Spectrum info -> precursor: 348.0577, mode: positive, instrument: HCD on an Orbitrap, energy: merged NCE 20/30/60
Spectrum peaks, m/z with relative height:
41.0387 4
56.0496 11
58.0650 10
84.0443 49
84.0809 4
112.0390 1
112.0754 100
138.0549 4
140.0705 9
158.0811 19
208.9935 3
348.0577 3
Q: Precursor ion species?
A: [M+H]+
Q: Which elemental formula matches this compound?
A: C16H14ClN3O2S
Q: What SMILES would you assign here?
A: CCN1CC(c2nc(-c3sc4ccccc4c3Cl)no2)CC1=O
